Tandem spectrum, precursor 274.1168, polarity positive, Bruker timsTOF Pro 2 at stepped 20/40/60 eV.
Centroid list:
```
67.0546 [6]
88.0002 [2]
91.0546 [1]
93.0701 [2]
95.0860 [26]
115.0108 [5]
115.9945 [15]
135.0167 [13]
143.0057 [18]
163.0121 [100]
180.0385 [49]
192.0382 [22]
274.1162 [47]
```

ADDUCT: [M+H-H2O]+
NEUTRAL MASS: 291.1195
PRECURSOR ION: C12H15F3N3O+
FRAGMENTS: 180.0385 C5H5F3N3O+; 163.0121 C5H2F3N2O+; 95.0860 C7H11+
FORMULA: C12H16F3N3O2
RDBE: 5
GROUPS: amide, alcohol, imidazole, trifluoromethyl
SMILES: C1(CNC(=O)c2nc[nH]c2C(F)(F)F)CCCCC1O
